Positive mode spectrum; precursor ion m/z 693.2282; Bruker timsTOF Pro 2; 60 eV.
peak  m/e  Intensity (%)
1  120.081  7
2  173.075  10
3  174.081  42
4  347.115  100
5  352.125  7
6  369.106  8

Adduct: [2M+H]+
Formula: C16H18N4O3S
Smiles: Cc1cc2cc(NS(=O)(=O)c3cn(C(C)C)cn3)ccc2[nH]c1=O
Name: N-(3-methyl-2-oxo-1,2-dihydroquinolin-6-yl)-1-(propan-2-yl)-1H-imidazole-4-sulfonamide
